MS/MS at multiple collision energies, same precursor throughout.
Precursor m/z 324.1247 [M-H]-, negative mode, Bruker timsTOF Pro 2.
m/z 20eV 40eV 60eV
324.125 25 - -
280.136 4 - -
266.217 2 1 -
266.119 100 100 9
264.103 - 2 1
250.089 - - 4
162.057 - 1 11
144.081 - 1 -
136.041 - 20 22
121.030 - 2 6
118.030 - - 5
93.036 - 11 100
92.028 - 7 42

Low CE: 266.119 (C17H16NO2-) most intense. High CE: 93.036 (C6H5O-) most intense.
Which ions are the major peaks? 266.119 C17H16NO2-, 162.057 C9H8NO2-, 136.041 C7H6NO2-, 93.036 C6H5O-, 92.028 C6H4O-. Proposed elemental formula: C19H19NO4. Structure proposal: CC1Cc2ccccc2CN1C(=O)c1cccc(OCC(=O)O)c1. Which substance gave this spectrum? 2-[3-(3-methyl-1,2,3,4-tetrahydroisoquinoline-2-carbonyl)phenoxy]acetic acid.
